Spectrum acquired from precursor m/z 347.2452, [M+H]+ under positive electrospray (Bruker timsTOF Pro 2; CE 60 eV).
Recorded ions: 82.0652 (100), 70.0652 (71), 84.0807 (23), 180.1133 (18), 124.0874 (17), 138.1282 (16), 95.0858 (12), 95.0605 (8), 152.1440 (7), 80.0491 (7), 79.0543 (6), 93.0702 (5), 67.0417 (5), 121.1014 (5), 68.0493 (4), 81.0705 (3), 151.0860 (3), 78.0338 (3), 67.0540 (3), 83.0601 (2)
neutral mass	346.2369
precursor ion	C19H31N4O2+
fragments	84.0807 C5H10N+, 82.0652 C5H8N+, 70.0652 C4H8N+
diagnostic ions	84.0807 = tetrahydropyridinium (piperidine type); 70.0652 = pyrrolinium (proline/pyrrolidine immonium)
formula	C19H30N4O2
rdbe	7
groups	amide; tertiary amine; piperidine; pyrrolidine
smiles	C1CCC2CCCCC2N1C(=O)CN1CCCC1c1noc(CC)n1
